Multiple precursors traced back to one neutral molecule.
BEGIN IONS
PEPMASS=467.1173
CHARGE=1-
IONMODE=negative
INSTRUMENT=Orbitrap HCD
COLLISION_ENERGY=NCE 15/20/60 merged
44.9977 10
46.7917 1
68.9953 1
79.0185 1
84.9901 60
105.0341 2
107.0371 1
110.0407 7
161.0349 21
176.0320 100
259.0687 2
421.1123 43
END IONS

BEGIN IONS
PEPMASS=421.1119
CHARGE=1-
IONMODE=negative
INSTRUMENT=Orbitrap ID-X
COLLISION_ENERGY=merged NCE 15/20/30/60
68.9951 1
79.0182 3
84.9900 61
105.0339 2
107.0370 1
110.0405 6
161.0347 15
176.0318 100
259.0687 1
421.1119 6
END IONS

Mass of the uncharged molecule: 422.1191 from 467.1173 as [M+HCOO]-, 422.1192 from 421.1119 as [M-H]-.
1. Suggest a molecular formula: C19H17F3N4O4
2. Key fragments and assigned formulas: from the [M-H]- precursor, 84.9900 CF3O-
3. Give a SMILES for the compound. FC(F)(F)Oc1ccc(NC(=O)NCCCn2nc(-c3ccco3)ccc2=O)cc1
